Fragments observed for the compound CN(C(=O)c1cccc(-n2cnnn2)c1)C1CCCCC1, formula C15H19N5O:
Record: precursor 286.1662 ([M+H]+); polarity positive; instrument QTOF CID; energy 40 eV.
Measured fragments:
Large	117.045 119.061 145.040
Medium	77.039 90.034 92.050 158.072 176.082
